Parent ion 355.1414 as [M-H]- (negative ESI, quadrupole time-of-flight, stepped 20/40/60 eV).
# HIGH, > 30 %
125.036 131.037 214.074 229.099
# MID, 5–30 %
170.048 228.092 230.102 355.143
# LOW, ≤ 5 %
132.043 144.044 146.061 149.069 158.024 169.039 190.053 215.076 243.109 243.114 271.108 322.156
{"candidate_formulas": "C18H20N4O4 (+0.6 ppm), C13H21ClN8O2 (+3.0 ppm), C12H21N8O3P (+3.5 ppm), C13H29ClN4OS2 (+4.3 ppm); 71 CHNOPSFCl formulas within 10 ppm", "formula": "C18H20N4O4", "fragments": "229.099 C13H13N2O2-; 228.092 C13H12N2O2-; 214.074 C12H10N2O2-; 146.061 C9H8NO-; 125.036 C5H5N2O2-", "smiles": "COc1ccc2[nH]c(C(=O)N3CC(C)OC(c4nc(C)no4)C3)cc2c1"}
